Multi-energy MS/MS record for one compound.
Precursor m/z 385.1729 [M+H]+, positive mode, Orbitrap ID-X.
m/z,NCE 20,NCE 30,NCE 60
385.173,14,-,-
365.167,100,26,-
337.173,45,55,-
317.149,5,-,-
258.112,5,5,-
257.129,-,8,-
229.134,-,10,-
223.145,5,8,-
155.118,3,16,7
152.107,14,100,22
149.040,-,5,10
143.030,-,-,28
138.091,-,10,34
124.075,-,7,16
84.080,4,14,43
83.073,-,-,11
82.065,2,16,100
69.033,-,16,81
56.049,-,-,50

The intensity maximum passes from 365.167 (C19H23F2N2O3+) at low energy to 82.065 (C5H8N+) at high energy.
1. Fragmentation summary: 365.167 C19H23F2N2O3+, 337.173 C18H23F2N2O2+, 155.118 C8H15N2O+, 152.107 C9H14NO+, 143.030 C7H5F2O+, 138.091 C8H12NO+, 124.075 C7H10NO+, 84.080 C5H10N+
2. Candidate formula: C19H23F3N2O3
3. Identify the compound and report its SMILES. CC(Oc1ccccc1C(F)(F)F)C(=O)N1CCC(NC(=O)C2CC2)CC1
